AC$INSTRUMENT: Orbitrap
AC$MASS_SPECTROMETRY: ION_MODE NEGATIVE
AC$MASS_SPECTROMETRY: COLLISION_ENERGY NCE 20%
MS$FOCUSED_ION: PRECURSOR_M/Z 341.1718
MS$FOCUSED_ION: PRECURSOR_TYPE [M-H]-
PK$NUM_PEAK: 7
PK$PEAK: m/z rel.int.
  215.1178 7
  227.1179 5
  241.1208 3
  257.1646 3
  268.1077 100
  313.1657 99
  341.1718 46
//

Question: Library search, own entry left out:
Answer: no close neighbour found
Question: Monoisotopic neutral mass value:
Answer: 342.1804
Question: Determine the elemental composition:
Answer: C17H22N6O2
Question: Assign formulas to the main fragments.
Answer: 241.1208 C12H13N6-
Question: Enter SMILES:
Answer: CN(C)C(=O)c1nnn(-c2ccc(NC(=O)CC3CCCC3)cc2)n1
